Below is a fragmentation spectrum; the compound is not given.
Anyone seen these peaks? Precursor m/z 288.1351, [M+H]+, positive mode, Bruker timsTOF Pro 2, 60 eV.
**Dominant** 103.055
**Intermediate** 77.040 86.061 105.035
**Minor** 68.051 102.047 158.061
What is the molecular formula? C15H17N3O3. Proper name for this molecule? 4-hydroxy-1-[(5-phenyl-1,3-oxazol-2-yl)methyl]pyrrolidine-2-carboxamide. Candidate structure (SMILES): NC(=O)C1CC(O)CN1Cc1ncc(-c2ccccc2)o1.
